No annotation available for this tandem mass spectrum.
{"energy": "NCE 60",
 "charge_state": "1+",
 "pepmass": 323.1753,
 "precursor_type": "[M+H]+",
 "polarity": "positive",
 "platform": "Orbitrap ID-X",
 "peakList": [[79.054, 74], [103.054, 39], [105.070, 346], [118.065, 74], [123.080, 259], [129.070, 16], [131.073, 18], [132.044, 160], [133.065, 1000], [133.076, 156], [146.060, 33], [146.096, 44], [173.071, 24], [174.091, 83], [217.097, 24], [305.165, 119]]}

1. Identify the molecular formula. C20H22N2O2
2. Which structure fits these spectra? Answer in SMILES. Cc1cc(C)cc(C(=O)Nc2cccc(N3CCCCC3=O)c2)c1
